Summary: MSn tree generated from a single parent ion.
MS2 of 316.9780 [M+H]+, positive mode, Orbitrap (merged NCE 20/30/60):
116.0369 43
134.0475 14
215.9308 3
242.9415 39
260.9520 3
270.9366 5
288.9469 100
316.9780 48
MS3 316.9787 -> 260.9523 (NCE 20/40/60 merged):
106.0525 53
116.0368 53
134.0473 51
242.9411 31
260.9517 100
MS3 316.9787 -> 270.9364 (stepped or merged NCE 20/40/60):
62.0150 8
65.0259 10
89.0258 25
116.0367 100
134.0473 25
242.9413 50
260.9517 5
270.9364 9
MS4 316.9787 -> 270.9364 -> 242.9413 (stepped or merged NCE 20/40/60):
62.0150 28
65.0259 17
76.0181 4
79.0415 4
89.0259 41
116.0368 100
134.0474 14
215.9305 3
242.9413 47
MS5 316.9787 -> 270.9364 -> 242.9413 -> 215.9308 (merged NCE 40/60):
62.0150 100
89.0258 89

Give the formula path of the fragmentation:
C10H10IN2O2+ -(C3H4O)-> C7H6IN2O+
C10H10IN2O2+ -(C2H6O)-> C8H4IN2O+ -(CO)-> C7H4IN2+ -(CHN)-> C6H3IN+
{"formula": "C10H9IN2O2", "smiles": "CCOC(=O)c1cccn2c(I)cnc12", "name": "ethyl 3-iodoimidazo[1,2-a]pyridine-8-carboxylate"}
